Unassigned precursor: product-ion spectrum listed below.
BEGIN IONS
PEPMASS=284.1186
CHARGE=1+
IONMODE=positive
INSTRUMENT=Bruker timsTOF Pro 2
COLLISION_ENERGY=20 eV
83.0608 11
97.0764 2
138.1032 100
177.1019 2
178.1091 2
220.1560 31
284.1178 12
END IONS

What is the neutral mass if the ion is [M+H]+? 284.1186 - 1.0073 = 283.1113 Da.
Considering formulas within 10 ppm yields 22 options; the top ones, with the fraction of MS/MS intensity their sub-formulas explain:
C8H18FN5O3S -0.4 ppm, 99%
C9H22N3O3PS -2.2 ppm, 100%
C11H17N5O2S +3.6 ppm, 100%
Parsimony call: C11H17N5O2S (+3.6 ppm, RDBE 6) beats C9H22N3O3PS, which covers the fragments equally but needs more heteroatom kinds.
Peak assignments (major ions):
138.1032 C7H12N3+, loss of C4H6N2O2S
83.0608 C4H7N2+, loss of C7H11N3O2S
For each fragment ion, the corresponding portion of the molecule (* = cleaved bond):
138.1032 *Nc1cn(C)nc1C(C)C
83.0608 *c1cn(C)cn1
So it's c1c(S(=O)(=O)Nc2cn(C)nc2C(C)C)ncn1C, which fits C11H17N5O2S.
